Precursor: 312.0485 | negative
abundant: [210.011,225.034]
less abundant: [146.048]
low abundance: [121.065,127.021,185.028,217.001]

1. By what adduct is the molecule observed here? [M-H]-
2. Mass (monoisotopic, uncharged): 313.0555
3. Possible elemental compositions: C12H15N3O3S2 (+0.9 ppm), C9H11ClF3N5O2 (+1.4 ppm), C17H9F2NO3 (+2.3 ppm), C11H10F2N5O2P (+5.6 ppm), C11H12ClN5O4 (-6.4 ppm); 65 CHNOPSFCl formulas within 10 ppm
4. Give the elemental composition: C12H15N3O3S2
5. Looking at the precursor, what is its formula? C12H14N3O3S2-
6. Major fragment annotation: 185.028 C8H9O3S-
7. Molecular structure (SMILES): CCc1nnc(NS(=O)(=O)c2ccc(OC)cc2C)s1
8. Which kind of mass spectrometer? Bruker timsTOF Pro 2
9. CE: 40 eV
10. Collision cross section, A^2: 259.6
